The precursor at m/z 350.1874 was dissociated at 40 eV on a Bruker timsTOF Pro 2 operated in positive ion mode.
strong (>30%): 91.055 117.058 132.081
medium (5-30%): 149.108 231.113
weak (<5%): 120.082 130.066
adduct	[M+H]+
formula	C21H23N3O2
smiles	O=C(NCC1(c2ccccn2)CC1)C1CC(=O)N(Cc2ccccc2)C1
name	1-benzyl-5-oxo-N-{[1-(pyridin-2-yl)cyclopropyl]methyl}pyrrolidine-3-carboxamide
